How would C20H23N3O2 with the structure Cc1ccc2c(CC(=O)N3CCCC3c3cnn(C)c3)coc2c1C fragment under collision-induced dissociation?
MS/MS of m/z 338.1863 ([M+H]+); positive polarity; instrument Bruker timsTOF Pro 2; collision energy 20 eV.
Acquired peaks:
70.066 (100) | 135.093 (29) | 152.119 (9) | 159.081 (9) | 178.098 (3) | 187.076 (4) | 256.134 (66) | 338.186 (45)
Collision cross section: 175.4
